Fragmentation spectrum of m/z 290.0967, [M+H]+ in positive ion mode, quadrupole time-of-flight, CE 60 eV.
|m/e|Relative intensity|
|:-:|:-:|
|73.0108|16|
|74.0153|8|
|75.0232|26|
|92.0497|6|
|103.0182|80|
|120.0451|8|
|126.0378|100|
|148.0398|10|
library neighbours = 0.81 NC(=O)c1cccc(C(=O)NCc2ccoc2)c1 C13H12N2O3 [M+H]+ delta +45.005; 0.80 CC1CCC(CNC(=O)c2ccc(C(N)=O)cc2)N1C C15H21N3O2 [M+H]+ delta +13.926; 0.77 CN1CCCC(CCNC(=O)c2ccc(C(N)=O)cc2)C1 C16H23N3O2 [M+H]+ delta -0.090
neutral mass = 289.0885
formula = C14H15N3O2S
fragments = 126.0378 C6H8NS+; 103.0182 C7H3O+; 75.0232 C6H3+
smiles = Cc1csc(CCNC(=O)c2ccc(C(N)=O)cc2)n1
